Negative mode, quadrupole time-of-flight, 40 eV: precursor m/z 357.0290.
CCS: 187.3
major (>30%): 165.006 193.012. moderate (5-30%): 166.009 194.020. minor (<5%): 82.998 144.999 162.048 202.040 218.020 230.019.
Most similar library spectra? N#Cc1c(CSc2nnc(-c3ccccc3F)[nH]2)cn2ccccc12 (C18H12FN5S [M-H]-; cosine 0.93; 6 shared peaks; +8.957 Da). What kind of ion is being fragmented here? [M-H]-. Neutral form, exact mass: 358.0358. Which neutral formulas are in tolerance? C16H11FN4OS2 (+1.2 ppm), C14H15Cl2F3O3 (+3.5 ppm), C19H10N4S2 (+4.4 ppm), C14H15ClN2O5S (-7.7 ppm); 162 CHNOPSFCl formulas within 10 ppm. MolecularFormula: C16H11FN4OS2. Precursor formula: C16H10FN4OS2-. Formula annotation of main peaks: 194.020 C8H5FN3S-, 162.048 C8H5FN3-. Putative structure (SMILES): Fc1ccccc1-c1nnc(SCc2coc(-c3cccs3)n2)[nH]1.
